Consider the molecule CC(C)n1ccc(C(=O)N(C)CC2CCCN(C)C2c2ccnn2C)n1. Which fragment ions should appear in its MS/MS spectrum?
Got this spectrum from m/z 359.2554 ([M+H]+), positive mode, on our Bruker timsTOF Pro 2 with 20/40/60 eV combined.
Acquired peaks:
137.0712; 100
359.2558; 67
95.0242; 60
110.0966; 37
192.1498; 33
180.1136; 26
328.2127; 10
135.0920; 9
300.2182; 7
341.2438; 6
161.1076; 5
95.0628; 4
97.0885; 4
96.0811; 4
94.0653; 3
316.2130; 2
CCS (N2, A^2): 186.1
